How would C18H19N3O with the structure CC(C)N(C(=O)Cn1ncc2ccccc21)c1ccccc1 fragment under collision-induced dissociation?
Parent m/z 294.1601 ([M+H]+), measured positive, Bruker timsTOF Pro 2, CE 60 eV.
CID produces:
[77.0395] 85 / [102.0469] 6 / [103.0549] 48 / [104.0504] 61 / [106.0656] 12 / [119.0611] 3 / [129.0449] 3 / [131.0611] 100
CCS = 168.5
